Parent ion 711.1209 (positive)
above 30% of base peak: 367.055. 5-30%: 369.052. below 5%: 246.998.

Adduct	[2M+Na]+
Formula	C17H16N2O2S2
Instrument	Bruker timsTOF Pro 2
Collision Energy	stepped 20/40/60 eV
Ccs	258.8
